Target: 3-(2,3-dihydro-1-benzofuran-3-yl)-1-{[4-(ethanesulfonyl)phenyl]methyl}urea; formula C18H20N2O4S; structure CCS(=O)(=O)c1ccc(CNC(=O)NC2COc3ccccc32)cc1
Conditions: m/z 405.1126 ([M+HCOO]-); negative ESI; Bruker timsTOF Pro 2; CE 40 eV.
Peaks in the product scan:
93.002=3.5 [C2H5O2S-]
93.035=31.5 [C6H5O-]
107.050=5.6 [C7H7O-]
117.033=5.4 [C8H5O-]
118.029=5.1 [C7H4NO-]
119.050=9.2 [C8H7O-]
133.053=10.7
134.061=100.0 [C8H8NO-]
154.009=22.7 [C7H6O2S-]
165.996=2.3 [C7H4NO2S-]
169.030=14.7
180.012=3.7 [C8H6NO2S-]
181.021=22.0 [C8H7NO2S-]
183.049=66.2 [C9H11O2S-]
198.058=4.0 [C9H12NO2S-]
210.059=70.9 [C10H12NO2S-]
223.055=50.2
289.090=11.4
316.102=20.6 [C17H18NO3S-]
CCS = 198.0
